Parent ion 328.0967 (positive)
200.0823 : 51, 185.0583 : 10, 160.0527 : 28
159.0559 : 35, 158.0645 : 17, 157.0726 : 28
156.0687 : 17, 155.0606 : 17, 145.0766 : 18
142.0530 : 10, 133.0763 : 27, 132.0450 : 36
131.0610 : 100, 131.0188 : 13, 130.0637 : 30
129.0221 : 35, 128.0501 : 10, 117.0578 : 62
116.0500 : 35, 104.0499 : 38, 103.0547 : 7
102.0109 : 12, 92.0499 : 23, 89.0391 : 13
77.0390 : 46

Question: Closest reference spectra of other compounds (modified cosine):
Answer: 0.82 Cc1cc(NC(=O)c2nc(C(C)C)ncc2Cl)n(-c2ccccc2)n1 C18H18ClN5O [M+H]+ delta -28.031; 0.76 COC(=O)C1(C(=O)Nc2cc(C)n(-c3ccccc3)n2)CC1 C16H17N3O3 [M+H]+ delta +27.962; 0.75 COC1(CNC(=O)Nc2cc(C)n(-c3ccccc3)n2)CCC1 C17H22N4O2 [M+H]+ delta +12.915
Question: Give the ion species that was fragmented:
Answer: [M+H]+
Question: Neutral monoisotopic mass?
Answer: 327.0887
Question: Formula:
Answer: C16H14ClN5O
Question: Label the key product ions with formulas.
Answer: 200.0823 C11H10N3O+, 156.0687 C10H8N2+, 155.0606 C10H7N2+, 145.0766 C9H9N2+, 142.0530 C9H6N2+, 129.0221 C5H6ClN2+, 128.0501 C9H6N+, 77.0390 C6H5+
Question: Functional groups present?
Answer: amide; benzene ring; pyrazole; pyrimidine; aryl chloride
Question: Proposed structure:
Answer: Cc1cc(NC(=O)c2nc(C)ncc2Cl)n(-c2ccccc2)n1
Question: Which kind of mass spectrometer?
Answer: Bruker timsTOF Pro 2
Question: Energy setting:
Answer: 60 eV
Question: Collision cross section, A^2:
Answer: 174.4
